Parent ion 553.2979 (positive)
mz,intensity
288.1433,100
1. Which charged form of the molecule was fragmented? [2M+Na]+
2. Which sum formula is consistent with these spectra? C12H19N5O2
3. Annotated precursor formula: C24H38N10NaO4+
4. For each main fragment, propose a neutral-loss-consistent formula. 288.1433 C12H19N5NaO2+
5. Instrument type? Bruker timsTOF Pro 2
6. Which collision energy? 40 eV
7. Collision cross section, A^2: 225.4
